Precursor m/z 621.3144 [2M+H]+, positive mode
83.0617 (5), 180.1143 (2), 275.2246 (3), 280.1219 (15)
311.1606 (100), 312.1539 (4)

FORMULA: C16H18N6O
SMILES: CN1C(=O)CC(CNc2ccc(C#N)nc2)C1c1nccn1C
INSTRUMENT: Bruker timsTOF Pro 2
COLLISION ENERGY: 40 eV
CCS: 237.2
